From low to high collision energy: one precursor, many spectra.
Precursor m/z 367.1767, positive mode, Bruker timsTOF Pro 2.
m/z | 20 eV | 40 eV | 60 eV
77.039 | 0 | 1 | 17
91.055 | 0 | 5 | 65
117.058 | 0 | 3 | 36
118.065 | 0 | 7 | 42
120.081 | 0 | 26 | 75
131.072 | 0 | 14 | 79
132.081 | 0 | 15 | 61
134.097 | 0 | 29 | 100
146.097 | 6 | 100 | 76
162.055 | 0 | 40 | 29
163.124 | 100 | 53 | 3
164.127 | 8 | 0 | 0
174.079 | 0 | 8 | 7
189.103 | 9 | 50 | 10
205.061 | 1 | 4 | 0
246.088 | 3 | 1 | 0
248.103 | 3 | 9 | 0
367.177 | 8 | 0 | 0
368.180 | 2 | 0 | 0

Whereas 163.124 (C10H15N2+) is the most intense fragment under gentle conditions, 134.097 (C9H12N+) prevails under harsh ones.
- What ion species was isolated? [M+H]+
- Fragment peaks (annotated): 189.103 C11H13N2O+, 163.124 C10H15N2+, 162.055 C9H8NO2+, 146.097 C10H12N+, 134.097 C9H12N+, 132.081 C9H10N+, 120.081 C8H10N+, 118.065 C8H8N+
- Give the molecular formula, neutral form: C20H22N4O3
- Structure, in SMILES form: CN1CCN(C(=O)NCCn2c(=O)oc3ccccc32)Cc2ccccc21
